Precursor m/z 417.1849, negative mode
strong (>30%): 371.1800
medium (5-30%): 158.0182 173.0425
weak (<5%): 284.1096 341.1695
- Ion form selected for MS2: [M+HCOO]-
- Mass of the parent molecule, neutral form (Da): 372.1861
- Formula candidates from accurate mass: C18H26F2N2O4 (+1.7 ppm), C19H22F2N6 (-1.9 ppm), C16H28N4O4S (+9.6 ppm); 72 CHNOPSFCl formulas within 10 ppm
- What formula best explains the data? C18H26F2N2O4
- Precursor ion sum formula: C19H27F2N2O6-
- Identify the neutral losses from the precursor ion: CH2O2 (formic acid from the adduct) to 371.1800
- Enter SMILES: COc1cc(C(=O)NCC(C(C)C)N2CCOCC2)ccc1OC(F)F
- Instrument: Bruker timsTOF Pro 2
- Collision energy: 20/40/60 eV combined
- CCS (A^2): 197.6
